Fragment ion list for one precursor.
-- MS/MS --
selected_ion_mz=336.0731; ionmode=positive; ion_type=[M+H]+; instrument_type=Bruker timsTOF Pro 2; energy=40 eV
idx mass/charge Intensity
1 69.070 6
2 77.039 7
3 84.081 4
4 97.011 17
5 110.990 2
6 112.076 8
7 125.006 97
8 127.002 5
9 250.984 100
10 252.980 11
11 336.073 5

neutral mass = 335.0650
precursor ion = C16H18NO3S2+
fragments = 250.984 C11H7O3S2+; 125.006 C6H5OS+; 97.011 C5H5S+
neutral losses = C5H11N (piperidine) to 250.984
diagnostic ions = 84.081 = tetrahydropyridinium (piperidine type), 77.039 = phenyl
formula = C16H17NO3S2
rdbe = 9
groups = amide, benzene ring, piperidine, thiophene
smiles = O=C(c1ccc(S(=O)(=O)c2ccccc2)s1)N1CCCCC1
